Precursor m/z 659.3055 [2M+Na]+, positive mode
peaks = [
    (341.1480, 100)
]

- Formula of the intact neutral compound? C17H22N2O4
- Which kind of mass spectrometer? Bruker timsTOF Pro 2
- Which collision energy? 20/40/60 eV combined
- Collision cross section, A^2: 242.8
